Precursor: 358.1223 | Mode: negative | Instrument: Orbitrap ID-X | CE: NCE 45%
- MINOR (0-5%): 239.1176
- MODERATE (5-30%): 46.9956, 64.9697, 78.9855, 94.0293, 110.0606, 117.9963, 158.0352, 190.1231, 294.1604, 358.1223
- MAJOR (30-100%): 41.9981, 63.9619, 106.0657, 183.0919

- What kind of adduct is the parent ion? [M-H]-
- Neutral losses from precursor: O2S (sulfur dioxide) to 294.1604
- Which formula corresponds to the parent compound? C18H21N3O3S
- Candidate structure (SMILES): C(=O)(NC1CCS(=O)(=O)CC1)c1ccc(N(C)c2ccccc2)nc1
